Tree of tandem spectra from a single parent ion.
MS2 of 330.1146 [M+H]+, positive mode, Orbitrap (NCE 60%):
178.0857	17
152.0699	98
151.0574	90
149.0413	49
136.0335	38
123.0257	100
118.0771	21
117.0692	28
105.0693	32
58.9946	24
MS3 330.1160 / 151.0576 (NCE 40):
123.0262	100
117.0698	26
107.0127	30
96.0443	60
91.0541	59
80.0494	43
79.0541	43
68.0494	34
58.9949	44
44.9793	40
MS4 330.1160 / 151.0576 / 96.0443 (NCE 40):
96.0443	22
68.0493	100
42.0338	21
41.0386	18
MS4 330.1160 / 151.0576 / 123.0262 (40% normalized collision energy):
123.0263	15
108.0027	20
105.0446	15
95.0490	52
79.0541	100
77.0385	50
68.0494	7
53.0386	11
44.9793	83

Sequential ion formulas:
C18H20NO3S+, minus C9H9NO3 gives C9H11S+, minus C2H4 gives C7H7S+
1. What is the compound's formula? C18H19NO3S
2. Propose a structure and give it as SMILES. Cc1ccc(SC(C)C(=O)Nc2ccc3c(c2)OCCO3)cc1
3. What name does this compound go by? N-(2,3-dihydro-1,4-benzodioxin-6-yl)-2-[(4-methylphenyl)sulfanyl]propanamide
